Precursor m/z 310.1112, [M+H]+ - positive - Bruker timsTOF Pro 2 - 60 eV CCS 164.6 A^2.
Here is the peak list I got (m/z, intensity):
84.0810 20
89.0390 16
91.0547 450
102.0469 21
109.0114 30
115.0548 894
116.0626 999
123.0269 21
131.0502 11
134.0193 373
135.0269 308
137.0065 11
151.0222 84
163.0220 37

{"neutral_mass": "309.1035", "precursor_ion": "C15H20NO4S+", "fragments": "135.0269 C8H7S+, 134.0193 C8H6S+, 116.0626 C9H8+, 115.0548 C9H7+, 91.0547 C7H7+", "diagnostic_ions": "91.0547 = benzyl/tropylium", "formula": "C15H19NO4S", "rdbe": "7", "groups": "amide, benzene ring", "smiles": "CC1OCCC1NC(=O)C1CCS(=O)(=O)c2ccccc21"}
